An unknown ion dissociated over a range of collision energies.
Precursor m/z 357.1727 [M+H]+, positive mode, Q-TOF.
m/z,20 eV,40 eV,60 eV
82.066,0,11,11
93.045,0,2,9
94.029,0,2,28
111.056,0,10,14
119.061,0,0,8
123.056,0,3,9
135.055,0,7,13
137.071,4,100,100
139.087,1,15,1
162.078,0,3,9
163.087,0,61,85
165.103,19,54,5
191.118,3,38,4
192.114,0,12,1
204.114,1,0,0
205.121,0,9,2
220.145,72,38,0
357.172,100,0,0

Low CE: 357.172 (C19H22FN4O2+) most intense. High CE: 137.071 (C7H9N2O+) most intense.
{"fragments": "220.145 C12H18N3O+; 191.118 C11H15N2O+; 165.103 C9H13N2O+; 163.087 C9H11N2O+; 139.087 C7H11N2O+; 137.071 C7H9N2O+; 135.055 C7H7N2O+; 94.029 C5H4NO+", "formula": "C19H21FN4O2", "smiles": "CCOc1cccc(N2CCN(Cc3nc4cc(F)ccc4o3)CC2)n1"}
